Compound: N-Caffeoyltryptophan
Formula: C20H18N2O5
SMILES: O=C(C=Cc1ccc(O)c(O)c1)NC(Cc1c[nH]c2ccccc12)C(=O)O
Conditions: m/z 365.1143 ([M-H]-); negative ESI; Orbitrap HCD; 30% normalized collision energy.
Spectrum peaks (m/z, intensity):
S [over 30%]: 135.0444 [C8H7O2-],161.0236 [C9H5O3-],186.0551 [C11H8NO2-],229.0609 [C12H9N2O3-]
M [5 to 30%]: 100.0034 [C3H2NO3-],142.0655 [C10H8N-],203.0818 [C11H11N2O2-]
W [up to 5%]: 185.0712 [C11H9N2O-]
